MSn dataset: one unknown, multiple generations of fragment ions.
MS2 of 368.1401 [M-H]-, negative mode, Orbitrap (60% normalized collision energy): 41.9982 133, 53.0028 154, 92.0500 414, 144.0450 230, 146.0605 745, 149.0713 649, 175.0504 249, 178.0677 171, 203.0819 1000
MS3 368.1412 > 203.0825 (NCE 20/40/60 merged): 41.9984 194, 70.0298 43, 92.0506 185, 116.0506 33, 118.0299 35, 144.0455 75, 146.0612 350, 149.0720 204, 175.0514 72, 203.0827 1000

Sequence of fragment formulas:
C20H19FN3O3- -(C9H8FNO)-> C11H11N2O2-
Formula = C20H20FN3O3
Smiles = CNC(=O)c1cccc(NC(=O)C2CC(=O)N(c3ccc(F)c(C)c3)C2)c1
